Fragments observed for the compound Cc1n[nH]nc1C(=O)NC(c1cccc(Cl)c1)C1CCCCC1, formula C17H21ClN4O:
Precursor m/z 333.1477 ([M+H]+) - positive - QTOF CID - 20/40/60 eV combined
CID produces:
125.0162 100 C7H6Cl+
139.0319 23 C8H8Cl+
207.0944 18 C13H16Cl+
110.0359 17
127.0625 17 C4H7N4O+
95.0866 6 C7H11+
89.0391 6 C7H5+
151.0317 6 C9H8Cl+
81.0702 6 C6H9+
103.0550 5 C8H7+
333.1493 4 C17H22ClN4O+
116.0622 3 C9H8+
82.0290 3
Ion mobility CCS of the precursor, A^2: 182.9
